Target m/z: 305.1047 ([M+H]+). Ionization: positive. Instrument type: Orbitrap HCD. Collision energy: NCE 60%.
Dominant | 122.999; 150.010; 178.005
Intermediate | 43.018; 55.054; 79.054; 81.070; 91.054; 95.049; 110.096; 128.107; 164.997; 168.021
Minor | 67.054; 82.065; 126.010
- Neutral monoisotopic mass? 304.0979
- What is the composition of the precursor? C16H18ClN2O2+
- Formula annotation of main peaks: 178.005 C9H5ClNO+; 150.010 C8H5ClN+; 128.107 C7H14NO+; 110.096 C7H12N+; 91.054 C7H7+; 81.070 C6H9+; 79.054 C6H7+; 55.054 C4H7+
- Write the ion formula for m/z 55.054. C4H7+
- Determine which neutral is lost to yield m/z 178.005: C7H13NO
- Proposed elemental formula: C16H17ClN2O2
- What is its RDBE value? 9
- Which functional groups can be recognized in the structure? amide; benzene ring; indole; aryl chloride
- Which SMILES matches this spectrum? O=C(c1cc2ccc(Cl)cc2[nH]1)N1CC(C2CCOC2)C1
